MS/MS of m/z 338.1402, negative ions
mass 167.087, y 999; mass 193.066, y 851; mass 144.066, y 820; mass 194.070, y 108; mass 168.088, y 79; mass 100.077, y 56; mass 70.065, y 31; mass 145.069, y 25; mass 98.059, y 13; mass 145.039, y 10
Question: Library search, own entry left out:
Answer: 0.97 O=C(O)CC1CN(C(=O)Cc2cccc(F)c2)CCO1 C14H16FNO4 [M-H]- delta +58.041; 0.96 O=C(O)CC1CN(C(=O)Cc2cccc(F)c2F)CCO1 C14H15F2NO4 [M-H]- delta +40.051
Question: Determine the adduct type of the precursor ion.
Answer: [M-H]-
Question: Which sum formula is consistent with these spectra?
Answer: C20H21NO4
Question: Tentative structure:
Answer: O=C(O)CC1CN(C(=O)Cc2ccc(-c3ccccc3)cc2)CCO1
Question: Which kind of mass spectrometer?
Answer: Bruker timsTOF Pro 2
Question: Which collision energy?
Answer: 40 eV
Question: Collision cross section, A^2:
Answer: 185.7
